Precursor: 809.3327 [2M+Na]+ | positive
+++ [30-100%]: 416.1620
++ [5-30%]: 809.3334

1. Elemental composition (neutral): C19H27N3O4S
2. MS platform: Bruker timsTOF Pro 2
3. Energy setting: stepped 20/40/60 eV
4. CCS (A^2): 271.7
